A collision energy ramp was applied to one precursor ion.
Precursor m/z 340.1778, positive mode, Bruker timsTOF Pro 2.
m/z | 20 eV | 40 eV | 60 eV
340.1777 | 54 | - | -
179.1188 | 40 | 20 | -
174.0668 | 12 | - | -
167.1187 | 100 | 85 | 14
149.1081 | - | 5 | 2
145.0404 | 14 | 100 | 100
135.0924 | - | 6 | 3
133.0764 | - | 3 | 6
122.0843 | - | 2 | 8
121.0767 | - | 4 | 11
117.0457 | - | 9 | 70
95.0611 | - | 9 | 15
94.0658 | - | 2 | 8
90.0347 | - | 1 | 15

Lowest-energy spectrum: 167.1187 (C9H15N2O+) on top. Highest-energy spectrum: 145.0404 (C8H5N2O+) on top.
{"adduct": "[M+H]+", "fragments": "179.1188 C10H15N2O+, 174.0668 C9H8N3O+, 167.1187 C9H15N2O+, 145.0404 C8H5N2O+, 121.0767 C7H9N2+, 117.0457 C7H5N2+, 95.0611 C5H7N2+, 90.0347 C6H4N+", "formula": "C18H21N5O2", "smiles": "Cn1nccc1C1OCCCC1CNC(=O)c1cc2cccnc2[nH]1"}
